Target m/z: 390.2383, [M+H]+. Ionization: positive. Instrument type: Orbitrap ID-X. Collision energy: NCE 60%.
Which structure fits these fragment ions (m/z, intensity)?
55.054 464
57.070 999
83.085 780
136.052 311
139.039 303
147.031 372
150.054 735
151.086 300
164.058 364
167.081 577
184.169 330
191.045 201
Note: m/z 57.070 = C4H9+
The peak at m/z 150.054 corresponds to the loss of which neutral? C13H24N2O2
What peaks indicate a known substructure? 57.070 = butyl cation
Which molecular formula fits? C21H31N3O4
Note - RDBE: 8
Can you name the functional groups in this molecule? amide; methoxy; benzene ring
Suggested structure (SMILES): COc1cc(C=NNC(=O)C2CCC(C(C)(C)C)CC2)ccc1OCC(N)=O
